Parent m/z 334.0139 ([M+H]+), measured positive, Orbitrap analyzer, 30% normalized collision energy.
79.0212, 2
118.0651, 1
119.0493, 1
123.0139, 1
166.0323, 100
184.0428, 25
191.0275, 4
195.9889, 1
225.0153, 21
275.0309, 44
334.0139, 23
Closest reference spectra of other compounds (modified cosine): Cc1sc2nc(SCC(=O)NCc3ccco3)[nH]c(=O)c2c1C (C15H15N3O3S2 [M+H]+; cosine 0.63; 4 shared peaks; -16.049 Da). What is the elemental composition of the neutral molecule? C14H11N3OS3. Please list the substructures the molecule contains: thioether, thiophene, pyrimidine. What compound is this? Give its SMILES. Cc1sc2nc3n(c(=O)c2c1C)N=C(c1cccs1)CS3.
